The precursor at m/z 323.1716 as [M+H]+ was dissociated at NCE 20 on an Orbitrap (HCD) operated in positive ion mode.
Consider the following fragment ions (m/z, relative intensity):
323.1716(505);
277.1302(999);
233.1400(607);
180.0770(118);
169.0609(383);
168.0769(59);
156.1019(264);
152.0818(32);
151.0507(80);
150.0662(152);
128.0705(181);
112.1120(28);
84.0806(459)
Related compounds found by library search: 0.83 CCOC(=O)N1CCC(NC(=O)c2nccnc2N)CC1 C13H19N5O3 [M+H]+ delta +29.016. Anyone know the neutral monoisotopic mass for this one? 322.1641. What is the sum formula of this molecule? C15H22N4O4. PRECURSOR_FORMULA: C15H23N4O4+. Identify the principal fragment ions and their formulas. 277.1302 C13H17N4O3+; 233.1400 C12H17N4O+; 169.0609 C7H9N2O3+; 156.1019 C8H14NO2+; 84.0806 C5H10N+. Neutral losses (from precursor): C2H6O (ethanol) to 277.1302. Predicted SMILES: CCOC(=O)N1CCC(NC(=O)c2cc3n(n2)CCCO3)CC1.
